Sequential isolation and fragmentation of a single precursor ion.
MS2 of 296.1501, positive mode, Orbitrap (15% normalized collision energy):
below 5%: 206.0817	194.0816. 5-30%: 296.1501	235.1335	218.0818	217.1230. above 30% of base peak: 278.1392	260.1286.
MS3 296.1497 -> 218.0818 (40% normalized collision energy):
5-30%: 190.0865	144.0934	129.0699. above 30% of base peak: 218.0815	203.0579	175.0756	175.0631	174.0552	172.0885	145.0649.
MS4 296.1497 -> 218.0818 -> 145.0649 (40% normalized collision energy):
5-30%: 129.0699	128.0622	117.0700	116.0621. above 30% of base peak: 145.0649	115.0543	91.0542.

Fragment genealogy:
C15H22NO5+ -(C3H10O2)-> C12H12NO3+ -(C2H3NO2)-> C10H9O+
ADDUCT	[M+H]+
FORMULA	C15H21NO5
CLASS	Isoindoles and derivatives / Isoindoles
NAME	Arcopiniol C
SMILES	C(Oc1cc2c(c(OC)c1C)CNC2=O)C(O)C(C)(C)O
